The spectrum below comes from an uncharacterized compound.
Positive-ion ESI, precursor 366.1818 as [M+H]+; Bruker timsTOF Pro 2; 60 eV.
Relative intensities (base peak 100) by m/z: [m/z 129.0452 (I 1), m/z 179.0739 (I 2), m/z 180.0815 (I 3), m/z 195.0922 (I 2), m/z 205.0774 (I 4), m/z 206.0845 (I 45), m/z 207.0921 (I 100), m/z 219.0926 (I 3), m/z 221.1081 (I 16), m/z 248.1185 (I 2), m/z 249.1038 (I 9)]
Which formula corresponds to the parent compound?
C21H23N3O3
Proposed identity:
N-[3-(hydroxymethyl)oxolan-3-yl]-3-(1-phenyl-1H-1,3-benzodiazol-2-yl)propanamide
Resolved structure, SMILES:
O=C(CCc1nc2ccccc2n1-c1ccccc1)NC1(CO)CCOC1
